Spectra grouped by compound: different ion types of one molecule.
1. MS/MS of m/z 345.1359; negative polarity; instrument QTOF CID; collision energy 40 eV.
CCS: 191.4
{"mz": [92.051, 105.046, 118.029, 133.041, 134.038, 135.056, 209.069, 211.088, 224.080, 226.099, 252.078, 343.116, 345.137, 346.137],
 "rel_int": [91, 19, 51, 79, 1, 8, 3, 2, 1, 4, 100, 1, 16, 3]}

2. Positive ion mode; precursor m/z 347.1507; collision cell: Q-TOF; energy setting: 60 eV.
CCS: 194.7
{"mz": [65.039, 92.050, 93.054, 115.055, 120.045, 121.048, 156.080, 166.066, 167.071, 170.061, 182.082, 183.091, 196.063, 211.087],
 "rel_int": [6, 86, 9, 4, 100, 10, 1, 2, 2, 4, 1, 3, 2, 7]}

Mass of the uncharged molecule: 346.1432 from 345.1359 as [M-H]-, 346.1434 from 347.1507 as [M+H]+.
FORMULA: C20H18N4O2
FRAGMENTS: from the [M-H]- precursor, 252.078 C14H10N3O2-, 133.041 C7H5N2O-, 118.029 C7H4NO-, 105.046 C6H5N2-, 92.051 C6H6N-
NAME: 2-methyl-N-(3-{[(pyridin-2-yl)methyl]carbamoyl}phenyl)pyridine-3-carboxamide
SMILES: Cc1ncccc1C(=O)Nc1cccc(C(=O)NCc2ccccn2)c1
